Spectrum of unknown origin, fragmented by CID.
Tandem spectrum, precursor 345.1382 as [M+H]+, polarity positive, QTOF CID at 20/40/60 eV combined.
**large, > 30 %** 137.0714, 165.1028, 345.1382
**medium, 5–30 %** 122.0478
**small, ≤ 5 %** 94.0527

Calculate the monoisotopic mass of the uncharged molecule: 344.1307. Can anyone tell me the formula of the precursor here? C17H21N4O2S+. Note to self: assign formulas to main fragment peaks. 165.1028 C9H13N2O+, 137.0714 C7H9N2O+, 122.0478 C6H6N2O+, 94.0527 C5H6N2+. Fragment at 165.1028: C9H13N2O+. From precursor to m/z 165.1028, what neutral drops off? C8H8N2OS. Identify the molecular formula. C17H20N4O2S. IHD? 10. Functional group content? amide, methoxy, benzene ring, pyrazole, thiazole. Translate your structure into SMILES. O(C)c1cccc2sc(NC(=O)c3cc(C(C)C)nn3CC)nc12.
